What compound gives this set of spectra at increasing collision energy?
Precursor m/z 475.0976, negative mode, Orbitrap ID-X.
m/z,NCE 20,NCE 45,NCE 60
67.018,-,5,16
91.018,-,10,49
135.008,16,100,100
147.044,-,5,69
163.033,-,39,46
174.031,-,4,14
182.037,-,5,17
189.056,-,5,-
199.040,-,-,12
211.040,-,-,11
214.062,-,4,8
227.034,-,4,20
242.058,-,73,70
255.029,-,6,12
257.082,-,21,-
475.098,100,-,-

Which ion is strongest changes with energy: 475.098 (C25H19N2O6S-) at the low end, 135.008 (C7H3O3-) at the high end.
Fragmented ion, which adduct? [M-H]-. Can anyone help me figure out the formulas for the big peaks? 257.082 C15H13O4-; 242.058 C14H10O4-; 163.033 C8H7N2S-; 147.044 C9H7O2-; 135.008 C7H3O3-; 91.018 C6H3O-; 67.018 C4H3O-. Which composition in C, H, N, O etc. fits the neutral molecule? C25H20N2O6S. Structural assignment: n1c(N2C(=O)C(O)=C(C(=O)c3ccco3)C2c2cc(OC)ccc2OC)sc2cc(C)ccc12.
